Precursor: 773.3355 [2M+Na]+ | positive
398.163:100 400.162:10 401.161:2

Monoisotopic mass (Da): 375.1729. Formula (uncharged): C18H25N5O2S. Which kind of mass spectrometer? Bruker timsTOF Pro 2. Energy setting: 20/40/60 eV combined. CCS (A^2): 265.2.
